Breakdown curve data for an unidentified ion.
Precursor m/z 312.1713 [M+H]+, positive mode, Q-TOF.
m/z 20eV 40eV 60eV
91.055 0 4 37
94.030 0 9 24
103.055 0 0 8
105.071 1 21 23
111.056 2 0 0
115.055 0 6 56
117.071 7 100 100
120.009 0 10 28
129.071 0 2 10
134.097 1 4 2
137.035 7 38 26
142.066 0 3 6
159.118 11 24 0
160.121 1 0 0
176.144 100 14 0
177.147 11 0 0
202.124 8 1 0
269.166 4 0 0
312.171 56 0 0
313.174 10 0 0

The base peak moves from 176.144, C12H18N+, at the lowest energy to 117.071, C9H9+, at the highest.
Formula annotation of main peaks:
176.144 C12H18N+; 159.118 C12H15+; 137.035 C6H5N2O2+; 120.009 C6H2NO2+; 117.071 C9H9+; 115.055 C9H7+; 105.071 C8H9+; 94.030 C5H4NO+
What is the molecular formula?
C18H21N3O2
Best-matching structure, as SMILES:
CCCC1c2ccccc2CCN1C(=O)c1cc(C(N)=O)c[nH]1
